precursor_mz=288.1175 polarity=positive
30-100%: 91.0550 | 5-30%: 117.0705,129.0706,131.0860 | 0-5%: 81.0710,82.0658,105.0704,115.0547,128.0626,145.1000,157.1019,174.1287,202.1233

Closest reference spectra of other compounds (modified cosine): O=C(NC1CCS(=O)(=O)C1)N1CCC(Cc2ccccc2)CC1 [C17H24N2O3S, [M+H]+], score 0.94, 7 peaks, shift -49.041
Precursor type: [M+H]+
What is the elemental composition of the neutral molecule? C15H17N3OS
MS2 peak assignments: 131.0860 C10H11+; 129.0706 C10H9+; 117.0705 C9H9+; 115.0547 C9H7+; 91.0550 C7H7+
Substructures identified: amide; benzene ring; piperidine
What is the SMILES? O=C(c1cnns1)N1CCC(Cc2ccccc2)CC1
Instrument: Bruker timsTOF Pro 2
Collision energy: 40 eV
CCS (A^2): 172.7
